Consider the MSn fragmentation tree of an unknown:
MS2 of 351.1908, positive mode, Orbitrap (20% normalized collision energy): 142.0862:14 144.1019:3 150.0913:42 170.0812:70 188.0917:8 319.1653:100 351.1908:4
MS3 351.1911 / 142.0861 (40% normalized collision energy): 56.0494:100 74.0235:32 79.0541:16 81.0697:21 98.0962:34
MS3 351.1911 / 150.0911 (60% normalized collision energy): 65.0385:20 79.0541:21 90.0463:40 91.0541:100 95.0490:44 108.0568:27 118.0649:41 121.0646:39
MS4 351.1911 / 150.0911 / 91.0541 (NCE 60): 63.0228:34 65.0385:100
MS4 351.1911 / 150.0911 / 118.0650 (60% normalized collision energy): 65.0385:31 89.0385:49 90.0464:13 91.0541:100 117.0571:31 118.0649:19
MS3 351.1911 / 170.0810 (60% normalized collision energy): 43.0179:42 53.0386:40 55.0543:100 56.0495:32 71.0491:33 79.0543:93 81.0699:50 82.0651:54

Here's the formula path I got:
C18H27N2O5+, minus C11H15NO3 gives C7H12NO2+
C18H27N2O5+, minus C9H15NO4 gives C9H12NO+, minus C2H5NO gives C7H7+
C18H27N2O5+, minus C9H15NO4 gives C9H12NO+, minus CH4O gives C8H8N+
C18H27N2O5+, minus C10H15NO2 gives C8H12NO3+
How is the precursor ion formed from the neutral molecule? [M+H]+. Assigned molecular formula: C18H26N2O5. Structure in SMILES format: COc1cccc(C(CNC(=O)N2CCC(C)(C(=O)O)CC2)OC)c1.
